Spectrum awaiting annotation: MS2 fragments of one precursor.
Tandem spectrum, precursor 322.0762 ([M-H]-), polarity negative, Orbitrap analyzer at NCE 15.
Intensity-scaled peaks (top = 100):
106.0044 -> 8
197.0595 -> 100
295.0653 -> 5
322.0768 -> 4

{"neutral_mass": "323.0825", "precursor_ion": "C18H13ClN3O-", "fragments": "295.0653 C17H12ClN2O-; 197.0595 C11H7N3O-; 106.0044 C4N3O-", "neutral_losses": "CHN (hydrogen cyanide) to 295.0653", "formula": "C18H14ClN3O", "rdbe": "13", "groups": "aniline nitrogen, nitrile, benzene ring, aryl chloride", "smiles": "c1(NCc2ccccc2Cl)oc(Cc2ccccc2)nc1C#N", "name": "2-benzyl-5-[(2-chlorobenzyl)amino]-1,3-oxazole-4-carbonitrile"}
